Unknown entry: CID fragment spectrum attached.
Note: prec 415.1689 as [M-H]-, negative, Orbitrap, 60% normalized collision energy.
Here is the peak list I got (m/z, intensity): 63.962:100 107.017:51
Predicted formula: C22H28N2O4S
Common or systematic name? 2-(4-ethoxyphenyl)-N-[1-(propane-1-sulfonyl)-1,2,3,4-tetrahydroquinolin-6-yl]acetamide
Translate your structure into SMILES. CCCS(=O)(=O)N1CCCc2cc(NC(=O)Cc3ccc(OCC)cc3)ccc21
